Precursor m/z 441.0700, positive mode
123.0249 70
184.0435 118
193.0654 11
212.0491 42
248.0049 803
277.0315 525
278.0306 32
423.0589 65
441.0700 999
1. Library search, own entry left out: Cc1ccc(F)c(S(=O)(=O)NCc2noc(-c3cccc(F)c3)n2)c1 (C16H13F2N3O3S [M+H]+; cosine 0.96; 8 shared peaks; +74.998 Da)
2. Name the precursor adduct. [M+H]+
3. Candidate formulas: C17H17FN4O5S2 (+0.6 ppm), C10H14F6N8OS2 (-2.0 ppm), C20H11F3N6OS (-9.1 ppm); 367 CHNOPSFCl formulas within 10 ppm
4. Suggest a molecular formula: C17H17FN4O5S2
5. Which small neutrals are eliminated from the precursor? H2O (water) to 423.0589
6. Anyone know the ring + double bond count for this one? 11
7. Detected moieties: sulfonamide; benzene ring; aryl fluoride
8. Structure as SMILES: CN(C)S(=O)(=O)c1ccc(S(=O)(=O)NCc2noc(-c3cccc(F)c3)n2)cc1
9. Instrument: Bruker timsTOF Pro 2
10. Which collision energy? 20 eV
11. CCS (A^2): 206.3
